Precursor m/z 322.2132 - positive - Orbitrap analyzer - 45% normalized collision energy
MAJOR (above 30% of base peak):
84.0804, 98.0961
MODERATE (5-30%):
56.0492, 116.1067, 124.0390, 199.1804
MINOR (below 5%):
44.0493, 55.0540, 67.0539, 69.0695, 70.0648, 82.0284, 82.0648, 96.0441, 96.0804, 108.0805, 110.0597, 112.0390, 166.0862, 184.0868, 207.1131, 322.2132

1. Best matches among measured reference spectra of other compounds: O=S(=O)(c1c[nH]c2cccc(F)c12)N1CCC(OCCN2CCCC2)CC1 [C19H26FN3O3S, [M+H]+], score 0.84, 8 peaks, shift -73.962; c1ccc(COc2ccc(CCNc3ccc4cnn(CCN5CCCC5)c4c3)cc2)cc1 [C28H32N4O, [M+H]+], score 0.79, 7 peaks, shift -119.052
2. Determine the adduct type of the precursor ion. [M+H]+
3. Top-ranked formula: C17H27N3O3
4. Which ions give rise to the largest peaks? 199.1804 C11H23N2O+; 124.0390 C6H6NO2+; 116.1067 C6H14NO+; 108.0805 C7H10N+; 98.0961 C6H12N+; 84.0804 C5H10N+; 82.0284 C4H4NO+; 56.0492 C3H6N+
5. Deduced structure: Cc1cc(CC(=O)N2CCC(OCCN3CCCC3)CC2)on1
6. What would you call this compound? 2-(3-methyl-1,2-oxazol-5-yl)-1-{4-[2-(pyrrolidin-1-yl)ethoxy]piperidin-1-yl}ethan-1-one
